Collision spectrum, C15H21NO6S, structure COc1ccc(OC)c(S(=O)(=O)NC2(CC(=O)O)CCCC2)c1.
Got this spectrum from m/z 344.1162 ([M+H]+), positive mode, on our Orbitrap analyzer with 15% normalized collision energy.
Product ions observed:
{"peak_list": [[219.0325, 100], [201.0218, 89], [218.0485, 75], [109.0648, 30], [137.0598, 26], [127.0754, 7], [153.0547, 3], [284.0957, 3], [81.0698, 2]]}
